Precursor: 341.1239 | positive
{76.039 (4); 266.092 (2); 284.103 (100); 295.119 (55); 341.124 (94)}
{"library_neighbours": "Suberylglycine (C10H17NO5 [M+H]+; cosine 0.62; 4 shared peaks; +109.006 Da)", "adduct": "[M+H]+", "neutral_mass": "340.1172", "candidate_formulas": "C13H21FO9 (-1.0 ppm), C17H16N4O4 (-1.6 ppm), C10H18F6N4S (+2.9 ppm), C10H22ClN6O3P (-3.9 ppm); 38 CHNOPSFCl formulas within 5 ppm", "formula": "C17H16N4O4", "precursor_ion": "C17H17N4O4+", "fragments": "295.119 C16H15N4O2+, 76.039 C2H6NO2+", "smiles": "O=C(O)CNC(=O)c1c(=O)cc(CCc2ccccc2)n2[nH]cnc12", "name": "Enarodustat", "instrument": "Orbitrap ID-X", "collision_energy": "NCE 20"}
